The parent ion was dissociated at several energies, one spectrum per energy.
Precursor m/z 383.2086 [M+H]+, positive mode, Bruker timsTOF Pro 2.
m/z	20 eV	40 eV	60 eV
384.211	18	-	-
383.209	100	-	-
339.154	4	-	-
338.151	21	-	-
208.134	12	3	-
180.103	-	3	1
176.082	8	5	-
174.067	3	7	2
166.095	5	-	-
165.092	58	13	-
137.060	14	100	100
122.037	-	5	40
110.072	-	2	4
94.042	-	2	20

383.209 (C21H27N4O3+) dominates at low energy and 137.060 (C8H9O2+) at high energy.
1. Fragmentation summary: 338.151 C19H20N3O3+, 208.134 C12H18NO2+, 165.092 C10H13O2+, 137.060 C8H9O2+
2. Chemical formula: C21H26N4O3
3. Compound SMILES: CCOc1ccc(CN(CC)C(=O)c2cnc3cc(C)nn3c2C)cc1OC
